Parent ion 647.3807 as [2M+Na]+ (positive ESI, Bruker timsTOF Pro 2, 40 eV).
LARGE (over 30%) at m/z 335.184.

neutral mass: 312.1950
formula: C18H24N4O
fragments: 335.184 C18H24N4NaO+
